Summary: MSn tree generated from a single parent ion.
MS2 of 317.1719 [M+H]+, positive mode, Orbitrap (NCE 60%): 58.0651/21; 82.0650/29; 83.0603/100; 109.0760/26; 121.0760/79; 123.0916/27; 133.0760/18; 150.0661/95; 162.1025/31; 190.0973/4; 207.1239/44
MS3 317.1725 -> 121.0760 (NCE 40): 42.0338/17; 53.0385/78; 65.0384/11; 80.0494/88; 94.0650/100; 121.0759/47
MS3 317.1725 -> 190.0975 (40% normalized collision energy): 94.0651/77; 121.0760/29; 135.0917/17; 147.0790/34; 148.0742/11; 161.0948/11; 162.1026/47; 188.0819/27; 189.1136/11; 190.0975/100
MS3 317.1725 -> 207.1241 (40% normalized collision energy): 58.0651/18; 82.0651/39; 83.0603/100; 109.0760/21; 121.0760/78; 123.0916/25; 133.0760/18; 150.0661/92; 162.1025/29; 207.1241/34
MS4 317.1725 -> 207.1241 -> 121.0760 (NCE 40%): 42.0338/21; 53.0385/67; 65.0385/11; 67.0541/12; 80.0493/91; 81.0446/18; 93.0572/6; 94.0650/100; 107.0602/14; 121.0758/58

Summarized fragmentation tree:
C15H21N6O2+ -(C8H12N4O2)-> C7H9N2+
C15H21N6O2+ -(C5H9N3O)-> C10H12N3O+
C15H21N6O2+ -(C5H6N2O)-> C10H15N4O+ -(C3H6N2O)-> C7H9N2+
From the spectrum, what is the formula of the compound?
C15H20N6O2
Which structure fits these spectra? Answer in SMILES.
CN1CC(NC(=O)c2nc(C3CC3)no2)C(c2cncn2C)C1
What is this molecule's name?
3-cyclopropyl-N-[(3S,4R)-1-methyl-4-(1-methyl-1H-imidazol-5-yl)pyrrolidin-3-yl]-1,2,4-oxadiazole-5-carboxamide
